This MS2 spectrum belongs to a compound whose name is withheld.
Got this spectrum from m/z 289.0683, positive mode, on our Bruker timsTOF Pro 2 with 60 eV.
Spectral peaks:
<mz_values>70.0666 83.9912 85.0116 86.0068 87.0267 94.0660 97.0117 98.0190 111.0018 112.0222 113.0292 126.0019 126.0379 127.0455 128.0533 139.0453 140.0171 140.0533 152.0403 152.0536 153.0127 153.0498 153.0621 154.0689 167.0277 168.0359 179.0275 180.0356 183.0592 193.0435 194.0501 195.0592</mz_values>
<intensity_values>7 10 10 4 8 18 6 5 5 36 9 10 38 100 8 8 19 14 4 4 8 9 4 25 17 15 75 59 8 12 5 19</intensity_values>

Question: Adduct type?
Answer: [M+H]+
Question: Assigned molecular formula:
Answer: C11H16N2O3S2
Question: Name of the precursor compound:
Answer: 5-(3-methanesulfonylazetidine-1-carbonyl)-2-(propan-2-yl)-1,3-thiazole
Question: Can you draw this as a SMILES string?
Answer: CC(C)c1ncc(C(=O)N2CC(S(C)(=O)=O)C2)s1
